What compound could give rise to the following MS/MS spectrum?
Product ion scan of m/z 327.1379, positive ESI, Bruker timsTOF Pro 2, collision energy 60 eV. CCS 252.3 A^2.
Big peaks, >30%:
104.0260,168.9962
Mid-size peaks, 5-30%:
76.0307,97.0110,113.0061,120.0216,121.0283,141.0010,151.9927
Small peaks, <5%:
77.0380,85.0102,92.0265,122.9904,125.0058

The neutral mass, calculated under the [M+H]+ assumption, is 327.1379 - 1.0073 = 326.1306 Da.
Within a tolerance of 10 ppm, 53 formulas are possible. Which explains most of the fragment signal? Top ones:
C14H20FN4O2P -0.5 ppm, 85%
C13H16F2N6O2 +1.1 ppm, 79%
C15H22N2O4S +1.8 ppm, 100%
C10H17F3N6O3 -2.5 ppm, 77%
C10H23ClN6O2S +4.4 ppm, 84%
Only C15H22N2O4S explains m/z 97.0110, assigning it to C5H5S+; C14H20FN4O2P does not.
Formula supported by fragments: C15H22N2O4S, +1.8 ppm, RDBE 6.
Consistent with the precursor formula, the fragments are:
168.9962 C7H5O3S+, loss of C8H18N2O
151.9927 C7H4O2S+, loss of C8H19N2O2
113.0061 C5H5OS+, loss of C10H18N2O3
104.0260 C7H4O+, loss of C8H19N2O3S
97.0110 C5H5S+, loss of C10H18N2O4
Substructures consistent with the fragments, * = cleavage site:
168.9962 *C(=O)c1ccccc1S(*)(=O)=O
104.0260 *C(=O)c1ccccc1*
All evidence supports C15H22N2O4S with the connectivity CC(NC(=O)c1ccccc1S(=O)(=O)C(C)C)C(=O)N(C)C.
